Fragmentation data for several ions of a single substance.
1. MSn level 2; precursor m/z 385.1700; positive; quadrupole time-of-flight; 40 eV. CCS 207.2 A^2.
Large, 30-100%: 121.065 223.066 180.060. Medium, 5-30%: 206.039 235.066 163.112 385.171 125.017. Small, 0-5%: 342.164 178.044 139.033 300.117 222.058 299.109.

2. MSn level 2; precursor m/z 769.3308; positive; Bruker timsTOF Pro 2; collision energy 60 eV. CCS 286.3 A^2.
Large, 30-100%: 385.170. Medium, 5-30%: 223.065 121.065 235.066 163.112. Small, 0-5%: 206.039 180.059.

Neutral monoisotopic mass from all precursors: 384.1627 from 385.1700 as [M+H]+; 384.1618 from 769.3308 as [2M+H]+.
FORMULA	C20H24N4O2S
FRAGMENTS	from the [M+H]+ precursor, 235.066 C10H11N4OS+, 223.066 C9H11N4OS+, 206.039 C9H8N3OS+, 180.060 C8H10N3S+, 121.065 C8H9O+
SMILES	CCCOc1ccc(CNC(=O)c2sc(-c3cnn(C)c3)nc2C)c(C)c1
